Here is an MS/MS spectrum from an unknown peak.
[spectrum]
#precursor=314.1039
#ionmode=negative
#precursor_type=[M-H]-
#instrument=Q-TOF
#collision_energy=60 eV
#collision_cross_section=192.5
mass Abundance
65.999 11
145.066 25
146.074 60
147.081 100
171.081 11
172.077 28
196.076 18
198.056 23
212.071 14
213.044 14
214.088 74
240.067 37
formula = C17H17NO5
groups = carboxylic acid; amide; benzene ring; furan
name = 5-{[(2,2-dimethyl-2,3-dihydro-1-benzofuran-6-yl)formamido]methyl}furan-2-carboxylic acid
smiles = CC1(C)Cc2ccc(C(=O)NCc3ccc(C(=O)O)o3)cc2O1
